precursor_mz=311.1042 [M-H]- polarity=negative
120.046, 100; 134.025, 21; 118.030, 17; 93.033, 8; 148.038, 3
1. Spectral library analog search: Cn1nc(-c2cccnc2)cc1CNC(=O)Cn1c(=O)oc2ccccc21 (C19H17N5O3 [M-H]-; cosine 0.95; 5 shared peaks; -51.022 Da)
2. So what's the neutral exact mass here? 312.1110
3. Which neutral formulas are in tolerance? C12H19F3N2O2S (-1.5 ppm), C17H16N2O4 (+1.5 ppm), C11H22Cl2N4O2 (-1.6 ppm), C12H17ClN6O2 (+4.2 ppm), C8H15F3N8S (+7.1 ppm); 52 CHNOPSFCl formulas within 10 ppm
4. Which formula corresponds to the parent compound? C17H16N2O4
5. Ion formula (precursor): C17H15N2O4-
6. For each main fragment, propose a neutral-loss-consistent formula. 134.025 C7H4NO2-; 120.046 C7H6NO-; 118.030 C7H4NO-; 93.033 C6H5O-
7. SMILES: c1cccc(CNC(=O)Cn2c(=O)oc3ccccc32)c1OC
8. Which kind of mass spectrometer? Bruker timsTOF Pro 2
9. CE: 40 eV
10. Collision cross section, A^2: 172.9
